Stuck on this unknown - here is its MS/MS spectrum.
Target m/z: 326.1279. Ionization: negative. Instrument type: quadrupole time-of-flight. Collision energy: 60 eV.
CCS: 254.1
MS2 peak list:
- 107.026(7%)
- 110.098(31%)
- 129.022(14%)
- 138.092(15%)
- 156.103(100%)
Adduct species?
[M-H]-
Molecular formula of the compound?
C15H22ClN3O3
Compound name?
3-{1-[2-(4-chloro-3,5-dimethyl-1H-pyrazol-1-yl)acetyl]piperidin-2-yl}propanoic acid
Assigned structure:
Cc1nn(CC(=O)N2CCCCC2CCC(=O)O)c(C)c1Cl
